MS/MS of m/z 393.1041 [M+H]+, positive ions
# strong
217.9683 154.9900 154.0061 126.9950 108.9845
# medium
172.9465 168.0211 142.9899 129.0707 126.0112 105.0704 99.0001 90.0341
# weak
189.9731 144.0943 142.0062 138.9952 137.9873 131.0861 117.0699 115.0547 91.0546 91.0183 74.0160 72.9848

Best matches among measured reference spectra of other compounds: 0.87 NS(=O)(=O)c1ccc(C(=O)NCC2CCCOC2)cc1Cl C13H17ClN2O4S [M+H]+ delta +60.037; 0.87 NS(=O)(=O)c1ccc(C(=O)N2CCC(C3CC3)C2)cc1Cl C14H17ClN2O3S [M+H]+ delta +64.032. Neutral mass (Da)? 392.0961. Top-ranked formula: C19H21ClN2O3S. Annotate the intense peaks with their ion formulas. 217.9683 C7H5ClNO3S+; 172.9465 C6H2ClO2S+; 154.0061 C7H5ClNO+; 129.0707 C10H9+; 126.0112 C6H5ClN+; 108.9845 C6H2Cl+; 105.0704 C8H9+; 90.0341 C6H4N+. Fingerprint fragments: 91.0546 = benzyl/tropylium. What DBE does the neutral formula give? 10. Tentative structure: Cc1ccccc1C1CCN(C(=O)c2ccc(S(N)(=O)=O)c(Cl)c2)CC1. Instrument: Bruker timsTOF Pro 2. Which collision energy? 60 eV. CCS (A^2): 200.9.
